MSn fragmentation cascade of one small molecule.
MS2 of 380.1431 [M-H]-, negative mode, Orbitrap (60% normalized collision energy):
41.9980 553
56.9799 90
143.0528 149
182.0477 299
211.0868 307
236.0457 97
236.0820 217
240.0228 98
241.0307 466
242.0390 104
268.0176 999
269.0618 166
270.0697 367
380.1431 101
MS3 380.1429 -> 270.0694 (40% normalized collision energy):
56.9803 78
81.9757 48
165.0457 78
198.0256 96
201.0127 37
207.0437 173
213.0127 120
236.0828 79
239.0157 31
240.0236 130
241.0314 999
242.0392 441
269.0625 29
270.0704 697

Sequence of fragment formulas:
C21H22N3O2S- -(C7H10O)-> C14H12N3OS-
Formula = C21H23N3O2S
Smiles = CCN1C(=O)c2cccnc2Sc2cc(NC(=O)C3CCCCC3)ccc21
Name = N-(6-ETHYL-5-OXO-5,6-DIHYDROPYRIDO[2,3-B][1,5]BENZOTHIAZEPIN-9-YL)CYCLOHEXANECARBOXAMIDE
